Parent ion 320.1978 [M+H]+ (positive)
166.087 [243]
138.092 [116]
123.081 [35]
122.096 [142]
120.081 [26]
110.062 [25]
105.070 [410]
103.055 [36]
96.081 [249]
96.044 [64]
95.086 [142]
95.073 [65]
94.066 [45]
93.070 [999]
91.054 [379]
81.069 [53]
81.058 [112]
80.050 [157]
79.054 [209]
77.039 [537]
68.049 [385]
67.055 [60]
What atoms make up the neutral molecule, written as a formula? C17H25N3O3. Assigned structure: C(C)C(NC(=O)N1CC2CC3CC2C1C3O)c1c(C)noc1C. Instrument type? Bruker timsTOF Pro 2. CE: 60 eV. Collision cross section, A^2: 174.4.
